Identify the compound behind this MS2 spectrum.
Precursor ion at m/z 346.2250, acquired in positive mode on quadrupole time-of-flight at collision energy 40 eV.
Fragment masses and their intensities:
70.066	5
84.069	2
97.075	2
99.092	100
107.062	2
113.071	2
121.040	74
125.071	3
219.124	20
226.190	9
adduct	[M+H]+
formula	C18H27N5O2
smiles	CC1CCCCN1C(=O)CN1CCN(C(=O)Nc2cccnc2)CC1
